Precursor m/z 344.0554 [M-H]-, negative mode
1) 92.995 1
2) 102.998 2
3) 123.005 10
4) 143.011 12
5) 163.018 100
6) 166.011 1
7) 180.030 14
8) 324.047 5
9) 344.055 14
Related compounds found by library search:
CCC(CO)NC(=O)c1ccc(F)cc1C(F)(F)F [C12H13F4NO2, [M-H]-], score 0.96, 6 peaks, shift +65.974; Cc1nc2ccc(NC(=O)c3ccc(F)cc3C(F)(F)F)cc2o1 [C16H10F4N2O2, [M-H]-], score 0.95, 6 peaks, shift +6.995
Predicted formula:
C15H11F4NO4
For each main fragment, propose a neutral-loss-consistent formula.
180.030 C8H6NO4-, 163.018 C7H3F4-, 143.011 C7H2F3-
Connectivity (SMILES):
COC(=O)c1ccc(CNC(=O)c2ccc(F)cc2C(F)(F)F)o1
Which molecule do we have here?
methyl 5-({[4-fluoro-2-(trifluoromethyl)phenyl]formamido}methyl)furan-2-carboxylate
MS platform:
Bruker timsTOF Pro 2
Which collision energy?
20/40/60 eV combined
Collision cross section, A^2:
175.2
